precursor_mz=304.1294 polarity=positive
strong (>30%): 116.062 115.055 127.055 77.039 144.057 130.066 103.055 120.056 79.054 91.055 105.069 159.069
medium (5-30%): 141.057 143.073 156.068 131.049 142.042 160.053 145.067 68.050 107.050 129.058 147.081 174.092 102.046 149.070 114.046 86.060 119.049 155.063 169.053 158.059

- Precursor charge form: [M+H]+
- Neutral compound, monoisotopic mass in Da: 303.1219
- Formula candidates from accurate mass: C15H17N3O4 (+0.7 ppm), C12H18FN3O5 (-3.1 ppm), C12H24ClF2NOS (-4.6 ppm), C16H18FN3S (+5.2 ppm), C13H14FN7O (-7.5 ppm); 37 CHNOPSFCl formulas within 10 ppm
- Proposed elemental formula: C15H17N3O4
- Fragment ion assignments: 127.055 C10H7+, 116.062 C9H8+, 115.055 C9H7+
- Which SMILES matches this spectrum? COc1cccc(C2CC(O)CN2C(=O)c2noc(C)n2)c1
- Instrument: Bruker timsTOF Pro 2
- CE: 60 eV
- CCS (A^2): 169.0
